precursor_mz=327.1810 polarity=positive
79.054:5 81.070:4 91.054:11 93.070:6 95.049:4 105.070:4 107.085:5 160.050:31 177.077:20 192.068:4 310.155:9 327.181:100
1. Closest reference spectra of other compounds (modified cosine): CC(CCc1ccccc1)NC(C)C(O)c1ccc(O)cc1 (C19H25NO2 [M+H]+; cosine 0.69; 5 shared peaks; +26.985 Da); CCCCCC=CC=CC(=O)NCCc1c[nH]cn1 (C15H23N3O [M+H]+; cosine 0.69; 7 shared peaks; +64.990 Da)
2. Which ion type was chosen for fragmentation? [M+H]+
3. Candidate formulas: C13H23ClN8 (+0.9 ppm), C18H22N4O2 (-1.7 ppm), C17H26O6 (+2.4 ppm), C15H28F2O3S (+3.1 ppm); 17 CHNOPSFCl formulas within 5 ppm
4. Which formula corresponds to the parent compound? C18H22N4O2
5. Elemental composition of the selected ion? C18H23N4O2+
6. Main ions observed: 310.155 C18H20N3O2+, 177.077 C8H9N4O+, 160.050 C8H6N3O+, 107.085 C8H11+, 93.070 C7H9+, 91.054 C7H7+, 81.070 C6H9+, 79.054 C6H7+
7. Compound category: Organoheterocyclic compounds > Pyrrolopyridines
8. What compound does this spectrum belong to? Peficitinib
9. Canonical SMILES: NC(=O)c1cnc2[nH]ccc2c1NC1C2CC3CC1CC(O)(C3)C2
10. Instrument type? Orbitrap ID-X
11. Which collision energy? merged NCE 20/60
